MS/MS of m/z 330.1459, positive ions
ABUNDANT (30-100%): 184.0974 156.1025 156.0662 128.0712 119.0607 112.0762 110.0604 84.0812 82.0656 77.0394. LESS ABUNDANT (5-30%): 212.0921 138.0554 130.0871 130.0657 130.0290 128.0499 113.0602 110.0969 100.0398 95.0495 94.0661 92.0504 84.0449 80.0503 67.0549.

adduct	[M+H]+
formula	C17H19N3O4
precursor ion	C17H20N3O4+
fragments	112.0762 C6H10NO+, 110.0604 C6H8NO+, 84.0812 C5H10N+
diagnostic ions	84.0812 = tetrahydropyridinium (piperidine type), 77.0394 = phenyl
name	1-[3-(3-phenyl-1,2,4-oxadiazol-5-yl)propanoyl]piperidine-4-carboxylic acid
smiles	O=C(O)C1CCN(C(=O)CCc2nc(-c3ccccc3)no2)CC1
instrument	Bruker timsTOF Pro 2
collision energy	60 eV
